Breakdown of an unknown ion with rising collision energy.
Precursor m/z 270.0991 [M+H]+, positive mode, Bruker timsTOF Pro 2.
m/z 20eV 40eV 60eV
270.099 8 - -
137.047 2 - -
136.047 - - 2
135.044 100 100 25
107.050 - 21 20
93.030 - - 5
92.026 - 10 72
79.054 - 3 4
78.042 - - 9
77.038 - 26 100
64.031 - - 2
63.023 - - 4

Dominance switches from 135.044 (C8H7O2+) to 77.038 (C6H5+) across the collision energy range.
Formula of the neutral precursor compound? C13H11N5O2. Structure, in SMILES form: COc1ccc(C(=O)Nc2ccnc3ncnn23)cc1.
